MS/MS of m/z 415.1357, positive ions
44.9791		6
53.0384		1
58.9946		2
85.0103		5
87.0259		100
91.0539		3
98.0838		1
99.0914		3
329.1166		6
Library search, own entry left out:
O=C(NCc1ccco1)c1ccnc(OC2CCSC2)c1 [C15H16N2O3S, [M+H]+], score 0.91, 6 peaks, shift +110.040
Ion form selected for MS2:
[M+H]+
Formula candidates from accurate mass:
C18H26N2O5S2 (+0.3 ppm), C13H18F4N6O5 (+2.3 ppm), C15H24F2N2O7S (+2.9 ppm), C18H29ClF2O2S2 (+4.5 ppm); 106 CHNOPSFCl formulas within 5 ppm
Formula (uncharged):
C18H26N2O5S2
Which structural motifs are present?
ester, methoxy, tertiary amine, sulfonamide, thioether, benzene ring
Output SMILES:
COC(=O)c1ccc(OC)c(S(=O)(=O)N2CCCN(C3CCSC3)CC2)c1
Instrument:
Orbitrap ID-X
Energy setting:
45% (normalized)
